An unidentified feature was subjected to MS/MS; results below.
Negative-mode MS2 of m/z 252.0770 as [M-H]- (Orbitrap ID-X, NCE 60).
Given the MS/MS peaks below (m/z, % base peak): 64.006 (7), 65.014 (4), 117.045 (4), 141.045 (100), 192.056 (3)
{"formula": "C14H11N3O2", "smiles": "c1(C)nn(-c2ccccc2)c2ncc(C(=O)O)cc12"}
